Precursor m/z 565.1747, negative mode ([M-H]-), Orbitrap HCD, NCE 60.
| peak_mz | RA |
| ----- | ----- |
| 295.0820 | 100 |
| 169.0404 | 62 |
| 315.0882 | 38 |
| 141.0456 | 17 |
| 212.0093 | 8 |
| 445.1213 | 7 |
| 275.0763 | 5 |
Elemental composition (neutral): C27H25F3N8OS
Give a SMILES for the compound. N#Cc1cc2cc(CN3CCC(Nc4ncnc5sc(CC(F)(F)F)cc45)CC3)c(O)cc2n1Cc1cn[nH]c1
